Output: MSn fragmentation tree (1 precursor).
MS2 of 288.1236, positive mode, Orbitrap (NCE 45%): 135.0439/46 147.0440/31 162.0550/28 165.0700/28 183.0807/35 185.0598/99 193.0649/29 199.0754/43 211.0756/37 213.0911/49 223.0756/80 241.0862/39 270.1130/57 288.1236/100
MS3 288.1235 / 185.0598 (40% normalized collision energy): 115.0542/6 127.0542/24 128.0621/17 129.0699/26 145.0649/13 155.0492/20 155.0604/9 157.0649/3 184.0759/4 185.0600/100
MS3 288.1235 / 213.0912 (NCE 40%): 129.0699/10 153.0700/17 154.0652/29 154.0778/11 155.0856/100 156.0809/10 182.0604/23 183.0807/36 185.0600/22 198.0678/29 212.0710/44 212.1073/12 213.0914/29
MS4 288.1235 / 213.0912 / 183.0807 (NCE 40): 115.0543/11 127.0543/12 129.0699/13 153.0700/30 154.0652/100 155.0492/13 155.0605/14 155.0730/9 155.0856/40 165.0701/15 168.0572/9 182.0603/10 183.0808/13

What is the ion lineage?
C16H18NO4+, minus C4H9NO2 gives C12H9O2+
C16H18NO4+, minus C2H5NO2 gives C14H13O2+, minus CH2O gives C13H11O+
{"adduct": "[M+H]+", "formula": "C16H17NO4", "class": "Organoheterocyclic compounds > Benzazepines", "smiles": "OC1C=C2C3CN(Cc4cc5c(cc43)OCO5)C2CC1O", "name": "Hippagine"}
